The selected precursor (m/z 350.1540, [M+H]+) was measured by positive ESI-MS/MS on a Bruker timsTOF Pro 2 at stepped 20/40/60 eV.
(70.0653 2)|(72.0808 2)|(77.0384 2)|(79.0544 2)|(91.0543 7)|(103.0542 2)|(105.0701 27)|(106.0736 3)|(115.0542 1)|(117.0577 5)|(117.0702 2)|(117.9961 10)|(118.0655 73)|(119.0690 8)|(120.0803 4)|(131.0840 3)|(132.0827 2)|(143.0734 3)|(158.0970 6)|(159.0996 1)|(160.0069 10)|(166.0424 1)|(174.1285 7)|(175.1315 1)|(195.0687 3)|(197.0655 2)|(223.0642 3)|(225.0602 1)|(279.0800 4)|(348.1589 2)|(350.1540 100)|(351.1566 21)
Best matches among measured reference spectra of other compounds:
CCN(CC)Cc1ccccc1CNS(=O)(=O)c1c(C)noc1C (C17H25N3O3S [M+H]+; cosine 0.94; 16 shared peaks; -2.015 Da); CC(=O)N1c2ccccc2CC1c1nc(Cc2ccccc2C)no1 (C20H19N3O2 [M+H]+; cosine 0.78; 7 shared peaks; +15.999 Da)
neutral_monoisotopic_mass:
349.1460
Suggest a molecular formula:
C17H23N3O3S
Give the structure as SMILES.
Cc1noc(C)c1S(=O)(=O)NCc1ccccc1CN1CCCC1
